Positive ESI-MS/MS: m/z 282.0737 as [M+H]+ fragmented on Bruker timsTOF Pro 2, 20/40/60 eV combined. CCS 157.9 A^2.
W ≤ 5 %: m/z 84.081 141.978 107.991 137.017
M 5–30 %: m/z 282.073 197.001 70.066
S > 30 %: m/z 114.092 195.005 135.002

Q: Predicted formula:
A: C12H15N3OS2
Q: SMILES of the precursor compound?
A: c1nc(SCCN2CCOCC2)c2sccc2n1
Q: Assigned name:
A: 4-(2-{thieno[3,2-d]pyrimidin-4-ylsulfanyl}ethyl)morpholine
